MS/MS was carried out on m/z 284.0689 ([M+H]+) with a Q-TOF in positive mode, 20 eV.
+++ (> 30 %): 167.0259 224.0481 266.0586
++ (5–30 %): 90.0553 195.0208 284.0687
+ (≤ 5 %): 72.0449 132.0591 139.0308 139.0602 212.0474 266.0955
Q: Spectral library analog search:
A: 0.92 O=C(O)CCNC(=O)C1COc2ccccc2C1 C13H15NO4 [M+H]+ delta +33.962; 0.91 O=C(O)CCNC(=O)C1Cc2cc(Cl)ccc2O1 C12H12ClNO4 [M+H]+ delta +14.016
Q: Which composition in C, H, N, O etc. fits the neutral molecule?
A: C13H14ClNO4
Q: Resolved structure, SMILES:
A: O=C(O)CCNC(=O)C1COc2ccc(Cl)cc2C1
